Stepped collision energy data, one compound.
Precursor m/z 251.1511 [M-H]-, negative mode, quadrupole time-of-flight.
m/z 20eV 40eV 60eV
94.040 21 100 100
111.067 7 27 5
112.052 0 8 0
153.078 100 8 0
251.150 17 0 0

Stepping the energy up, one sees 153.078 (C6H9N4O-) lose its lead to 94.040 (C4H4N3-).
1. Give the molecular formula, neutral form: C12H20N4O2
2. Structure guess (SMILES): CC(NC(=O)CC1(O)CCCCC1)c1nc[nH]n1
